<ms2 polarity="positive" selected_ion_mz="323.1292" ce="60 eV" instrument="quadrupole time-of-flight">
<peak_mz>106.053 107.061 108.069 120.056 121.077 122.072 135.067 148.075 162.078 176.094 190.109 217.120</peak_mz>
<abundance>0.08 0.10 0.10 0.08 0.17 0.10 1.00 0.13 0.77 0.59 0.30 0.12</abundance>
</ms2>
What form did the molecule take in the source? [M+H]+. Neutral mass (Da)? 322.1212. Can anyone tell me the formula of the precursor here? C13H19N6O2S+. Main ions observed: 176.094 C8H10N5+; 162.078 C7H8N5+; 135.067 C6H7N4+. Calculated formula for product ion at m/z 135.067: C6H7N4+. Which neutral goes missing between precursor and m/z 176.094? C5H9NO2S. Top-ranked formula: C13H18N6O2S. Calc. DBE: 8. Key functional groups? aniline nitrogen, sulfonamide, piperazine. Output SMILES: Cc1nnc2ccc(N3CCN(S(=O)(=O)C4CC4)CC3)nn12.
